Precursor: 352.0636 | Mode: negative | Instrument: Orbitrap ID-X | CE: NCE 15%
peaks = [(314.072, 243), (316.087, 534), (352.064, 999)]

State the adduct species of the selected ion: [M+Cl]-. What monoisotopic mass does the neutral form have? 317.0931. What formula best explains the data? C16H16ClN3O2. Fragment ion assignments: 316.087 C16H15ClN3O2-. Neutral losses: ClH (hydrogen chloride) to 316.087. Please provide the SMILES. c1nc(C2CC2)cc(=O)n1CCNC(=O)c1ccc(Cl)cc1.
